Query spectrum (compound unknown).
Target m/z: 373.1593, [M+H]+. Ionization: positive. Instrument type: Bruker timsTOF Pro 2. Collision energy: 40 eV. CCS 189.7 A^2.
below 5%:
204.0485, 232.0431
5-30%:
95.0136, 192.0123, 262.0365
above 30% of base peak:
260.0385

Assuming [M+H]+, subtracting the adduct gives 373.1593 - 1.0073 = 372.1520 Da for the neutral.
92 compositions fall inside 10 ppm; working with C20H24N2O3S (+3.4 ppm; RDBE 10).
Fragment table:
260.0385 C13H10NO3S+, loss of C7H15N
192.0123 C9H6NO2S+, loss of C11H19NO
95.0136 C5H3O2+, loss of C15H22N2OS
Q: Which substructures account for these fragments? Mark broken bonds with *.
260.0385 *C(=O)c1c(NC(=O)c2ccco2)sc2c1CCC2
192.0123 *C(=O)Nc1sc2c(c1C(*)=O)CCC2
95.0136 *C(=O)c1ccco1
Answer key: N-[3-(2,2,3,3-tetramethylazetidine-1-carbonyl)-4H,5H,6H-cyclopenta[b]thiophen-2-yl]furan-2-carboxamide (C20H24N2O3S); SMILES CC1(C)CN(C(=O)c2c(NC(=O)c3ccco3)sc3c2CCC3)C1(C)C
